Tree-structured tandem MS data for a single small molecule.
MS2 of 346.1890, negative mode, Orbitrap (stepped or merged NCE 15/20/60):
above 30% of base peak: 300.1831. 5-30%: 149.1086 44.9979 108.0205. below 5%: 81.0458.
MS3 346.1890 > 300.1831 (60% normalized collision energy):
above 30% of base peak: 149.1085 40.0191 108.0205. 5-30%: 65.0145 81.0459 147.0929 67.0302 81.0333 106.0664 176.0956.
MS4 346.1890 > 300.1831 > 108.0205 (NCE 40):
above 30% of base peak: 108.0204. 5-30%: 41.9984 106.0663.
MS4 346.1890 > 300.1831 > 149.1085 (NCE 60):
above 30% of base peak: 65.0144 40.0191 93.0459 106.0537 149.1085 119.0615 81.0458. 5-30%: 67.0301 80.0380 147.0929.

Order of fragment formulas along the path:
C17H24N5O3- -(CH2O2)-> C16H22N5O- -(C12H20N2)-> C4H2N3O-
C17H24N5O3- -(CH2O2)-> C16H22N5O- -(C7H9N3O)-> C9H13N2-
- What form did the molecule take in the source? [M+HCOO]-
- Elemental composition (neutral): C16H23N5O
- Can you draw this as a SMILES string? [nH]1nc(C(=O)Nc2cnn(C(C)C)c2)cc1C1CCCCC1
